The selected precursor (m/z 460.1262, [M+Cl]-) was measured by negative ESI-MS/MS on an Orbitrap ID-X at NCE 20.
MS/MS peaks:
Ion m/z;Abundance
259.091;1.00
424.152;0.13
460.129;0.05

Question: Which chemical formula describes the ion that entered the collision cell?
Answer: C23H24ClFN3O2S-
Question: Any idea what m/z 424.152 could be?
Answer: C23H23FN3O2S-
Question: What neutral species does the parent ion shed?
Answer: ClH (hydrogen chloride) to 424.152
Question: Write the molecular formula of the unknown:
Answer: C23H24FN3O2S
Question: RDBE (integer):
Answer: 13
Question: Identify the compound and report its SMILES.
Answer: CCc1c(C#N)c(SCCC(=O)Nc2ccc(F)cc2)nc2c1C(=O)CC(C)(C)C2
